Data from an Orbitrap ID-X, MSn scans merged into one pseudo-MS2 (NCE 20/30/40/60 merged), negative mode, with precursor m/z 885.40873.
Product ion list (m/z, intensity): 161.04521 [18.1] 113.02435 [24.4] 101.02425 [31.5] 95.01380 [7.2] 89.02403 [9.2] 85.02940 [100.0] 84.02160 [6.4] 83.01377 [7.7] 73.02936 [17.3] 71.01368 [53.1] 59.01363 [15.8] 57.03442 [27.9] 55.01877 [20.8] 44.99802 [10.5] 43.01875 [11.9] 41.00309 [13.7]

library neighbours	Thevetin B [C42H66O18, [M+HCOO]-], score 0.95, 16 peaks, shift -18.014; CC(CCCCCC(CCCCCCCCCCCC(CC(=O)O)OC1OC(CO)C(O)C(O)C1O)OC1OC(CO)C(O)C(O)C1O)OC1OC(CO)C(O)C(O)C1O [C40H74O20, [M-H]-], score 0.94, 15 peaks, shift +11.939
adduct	[M+HCOO]-
neutral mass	840.4144
formula	C42H64O17
class	Carbohydrates and carbohydrate conjugates
np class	Terpenoids > Steroids
smiles	C1(OC2C(C)OC(OC3CCC4(C)C(CCC56CCC(C7=CC(=O)OC7)C(C)(CCC54)C6=O)C3)CC2OC)OC(COC2OC(CO)C(O)C(O)C2O)C(O)C(O)C1O
main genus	Nerium
